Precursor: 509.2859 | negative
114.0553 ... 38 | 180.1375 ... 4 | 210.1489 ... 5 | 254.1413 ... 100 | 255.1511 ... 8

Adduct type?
[2M-H]-
State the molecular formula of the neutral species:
C13H21NO4
Structure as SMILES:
O=C(O)C1CCN(C(=O)CCC2CCOCC2)C1
Instrument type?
Bruker timsTOF Pro 2
Collision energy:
40 eV
Collision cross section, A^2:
226.8
